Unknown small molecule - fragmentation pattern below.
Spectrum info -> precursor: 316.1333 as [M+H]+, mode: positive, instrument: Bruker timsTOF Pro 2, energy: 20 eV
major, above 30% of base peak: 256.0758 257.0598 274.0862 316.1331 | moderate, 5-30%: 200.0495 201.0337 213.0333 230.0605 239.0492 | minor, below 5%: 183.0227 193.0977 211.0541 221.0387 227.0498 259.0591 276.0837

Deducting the [M+H]+ adduct from the precursor gives 316.1333 - 1.0073 = 315.1260 Da.
Formula: C13H21N3O4S, +2.4 ppm, RDBE 5 (one of 45 candidates at 10 ppm).
Identify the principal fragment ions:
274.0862 C10H16N3O4S+, loss of propene (C3H6)
257.0598 C10H13N2O4S+, loss of C3H9N
256.0758 C10H14N3O3S+, loss of C3H8O
239.0492 C10H11N2O3S+, loss of C3H11NO
213.0333 C8H9N2O3S+, loss of C5H13NO
201.0337 C7H9N2O3S+, loss of C6H13NO
200.0495 C7H10N3O2S+, loss of C6H12O2
The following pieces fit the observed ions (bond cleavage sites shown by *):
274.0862 *OCC1CN(c2ncccc2S(N)(=O)=O)CCO1
257.0598 *OCC1CN(c2ncccc2S(*)(=O)=O)CCO1
256.0758 *CC1CN(c2ncccc2S(N)(=O)=O)CCO1
239.0492 *CC1CN(c2ncccc2S(*)(=O)=O)CCO1
Thus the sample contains 2-{2-[(propan-2-yloxy)methyl]morpholin-4-yl}pyridine-3-sulfonamide (C13H21N3O4S), drawn as CC(C)OCC1CN(c2ncccc2S(N)(=O)=O)CCO1.
